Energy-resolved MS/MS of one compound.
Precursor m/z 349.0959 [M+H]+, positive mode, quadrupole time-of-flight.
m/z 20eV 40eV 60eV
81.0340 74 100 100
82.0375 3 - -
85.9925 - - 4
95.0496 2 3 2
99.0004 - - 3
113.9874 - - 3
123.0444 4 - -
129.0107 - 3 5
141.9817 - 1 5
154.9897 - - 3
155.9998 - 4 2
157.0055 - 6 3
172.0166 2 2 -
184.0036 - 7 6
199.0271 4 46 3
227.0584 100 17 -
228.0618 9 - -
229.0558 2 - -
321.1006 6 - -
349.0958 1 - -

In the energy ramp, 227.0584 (C10H12ClN2O2+) starts as the base peak and 81.0340 (C5H5O+) ends as it.
Question: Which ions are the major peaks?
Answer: 227.0584 C10H12ClN2O2+, 199.0271 C8H8ClN2O2+, 81.0340 C5H5O+
Question: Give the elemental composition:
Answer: C17H17ClN2O4
Question: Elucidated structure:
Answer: CCOc1c(Cl)cc(-c2noc(CCc3ccco3)n2)cc1OC
Question: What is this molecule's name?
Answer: 3-(3-chloro-4-ethoxy-5-methoxyphenyl)-5-[2-(furan-2-yl)ethyl]-1,2,4-oxadiazole
